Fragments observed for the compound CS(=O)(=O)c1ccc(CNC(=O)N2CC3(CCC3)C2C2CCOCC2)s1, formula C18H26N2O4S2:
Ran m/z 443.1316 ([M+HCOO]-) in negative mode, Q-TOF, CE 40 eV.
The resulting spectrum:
strong (>30%): 160.9735 [C5H5O2S2-]
medium (5-30%): 80.9803 [C4HS-] 317.1319 [C17H21N2O2S-] 397.1255 [C18H25N2O4S2-]
weak (<5%): 78.9854 [CH3O2S-] 215.9802 [C7H6NO3S2-]
CCS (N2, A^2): 204.6
